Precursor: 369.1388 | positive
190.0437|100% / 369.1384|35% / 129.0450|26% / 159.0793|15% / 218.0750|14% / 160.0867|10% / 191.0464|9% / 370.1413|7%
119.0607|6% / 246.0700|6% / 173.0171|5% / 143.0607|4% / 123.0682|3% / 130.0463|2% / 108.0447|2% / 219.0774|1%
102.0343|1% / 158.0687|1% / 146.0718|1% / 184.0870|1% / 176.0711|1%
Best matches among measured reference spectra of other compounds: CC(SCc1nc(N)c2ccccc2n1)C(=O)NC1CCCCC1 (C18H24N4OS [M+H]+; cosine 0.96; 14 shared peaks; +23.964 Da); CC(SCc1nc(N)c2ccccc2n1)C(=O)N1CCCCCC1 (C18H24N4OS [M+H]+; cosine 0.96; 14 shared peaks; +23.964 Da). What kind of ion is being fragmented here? [M+H]+. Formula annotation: C19H20N4O2S. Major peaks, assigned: 218.0750 C11H12N3S+; 190.0437 C9H8N3S+; 129.0450 C8H5N2+. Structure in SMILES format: COc1ccc(NC(=O)C(C)SCc2nc(N)c3ccccc3n2)cc1. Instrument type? Bruker timsTOF Pro 2. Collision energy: stepped 20/40/60 eV. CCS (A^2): 188.0.
